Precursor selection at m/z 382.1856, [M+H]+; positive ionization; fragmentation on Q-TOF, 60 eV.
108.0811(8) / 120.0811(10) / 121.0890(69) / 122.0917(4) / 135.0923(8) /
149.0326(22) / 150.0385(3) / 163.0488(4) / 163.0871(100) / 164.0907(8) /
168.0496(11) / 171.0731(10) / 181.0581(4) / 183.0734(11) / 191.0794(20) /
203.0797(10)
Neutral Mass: 381.1776
Candidate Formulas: C19H27NO7 (-1.1 ppm), C18H22F3N5O (+1.8 ppm), C16H27F3N3O2P (-2.6 ppm), C10H26F3N7O3S (+3.5 ppm); 61 CHNOPSFCl formulas within 10 ppm
Formula: C18H22F3N5O
Fragments: 191.0794 C8H10F3N2+, 163.0871 C9H11N2O+, 149.0326 C5H4F3N2+
Groups: urea, pyridine, piperidine, imidazole, trifluoromethyl
Smiles: C(=O)(NCc1cc(C)nc(C)c1)N1CCCC(c2ncc(C(F)(F)F)[nH]2)C1
Name: N-[(2,6-dimethylpyridin-4-yl)methyl]-3-[5-(trifluoromethyl)-1H-imidazol-2-yl]piperidine-1-carboxamide
